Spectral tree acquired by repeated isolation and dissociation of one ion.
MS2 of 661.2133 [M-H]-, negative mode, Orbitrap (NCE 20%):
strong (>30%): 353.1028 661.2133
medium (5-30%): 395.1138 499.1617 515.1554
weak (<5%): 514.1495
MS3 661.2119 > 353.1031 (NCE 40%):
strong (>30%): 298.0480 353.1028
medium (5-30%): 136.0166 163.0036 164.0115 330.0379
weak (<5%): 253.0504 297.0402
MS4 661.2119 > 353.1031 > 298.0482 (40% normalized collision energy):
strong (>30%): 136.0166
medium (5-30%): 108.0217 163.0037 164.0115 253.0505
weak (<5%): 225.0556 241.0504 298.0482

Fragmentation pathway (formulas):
C32H37O15- -(C12H20O9)-> C20H17O6-
FORMULA	C32H38O15
CLASS	Phenylpropanoids and polyketides > Flavonoids
SMILES	C1(O)C(C)OC(Oc2c(-c3ccc(O)cc3)oc3c(CC=C(C)C)c(OC4OC(CO)C(O)C(O)C4O)cc(O)c3c2=O)C(O)C1O
NAME	Epimedoside A
MAIN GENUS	Epimedium
